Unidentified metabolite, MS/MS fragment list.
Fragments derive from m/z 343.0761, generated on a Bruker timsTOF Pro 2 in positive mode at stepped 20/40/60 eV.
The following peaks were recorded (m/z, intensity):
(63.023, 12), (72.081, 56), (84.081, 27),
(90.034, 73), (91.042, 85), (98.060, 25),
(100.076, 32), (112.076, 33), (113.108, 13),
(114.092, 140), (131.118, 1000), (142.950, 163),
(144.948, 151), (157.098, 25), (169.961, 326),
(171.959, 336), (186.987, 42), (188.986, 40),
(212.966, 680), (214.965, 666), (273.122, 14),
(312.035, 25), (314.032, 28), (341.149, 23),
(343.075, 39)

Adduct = [M+H]+
Formula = C13H19BrN4O2
Smiles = CNC(=O)C(C)(C)CNC(=O)Nc1ccc(Br)c(C)n1
Name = 3-{[(5-bromo-6-methylpyridin-2-yl)carbamoyl]amino}-N,2,2-trimethylpropanamide
